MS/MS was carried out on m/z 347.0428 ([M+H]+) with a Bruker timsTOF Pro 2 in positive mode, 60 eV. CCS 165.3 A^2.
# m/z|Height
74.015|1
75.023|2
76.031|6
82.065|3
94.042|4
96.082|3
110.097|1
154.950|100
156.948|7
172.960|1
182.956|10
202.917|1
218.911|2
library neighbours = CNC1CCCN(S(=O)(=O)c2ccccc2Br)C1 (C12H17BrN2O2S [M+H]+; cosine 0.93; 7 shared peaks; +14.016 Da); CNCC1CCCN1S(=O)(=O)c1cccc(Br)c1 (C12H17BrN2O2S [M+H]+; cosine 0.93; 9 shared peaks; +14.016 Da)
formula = C13H19BrN2O2S
smiles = CC(N)C1CCCN(S(=O)(=O)c2ccccc2Br)C1
